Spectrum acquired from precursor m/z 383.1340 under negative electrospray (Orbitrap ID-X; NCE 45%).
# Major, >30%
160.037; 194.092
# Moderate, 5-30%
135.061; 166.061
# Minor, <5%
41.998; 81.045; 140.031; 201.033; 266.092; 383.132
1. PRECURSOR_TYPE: [M-H]-
2. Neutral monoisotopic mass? 384.1409
3. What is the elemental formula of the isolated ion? C17H18F3N4O3-
4. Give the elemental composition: C17H19F3N4O3
5. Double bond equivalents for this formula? 9
6. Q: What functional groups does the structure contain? amide, imide, tertiary amine, urea, benzene ring, piperidine, trifluoromethyl
7. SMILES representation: CN1C(=O)NC2(CCN(CC(=O)Nc3ccccc3C(F)(F)F)CC2)C1=O
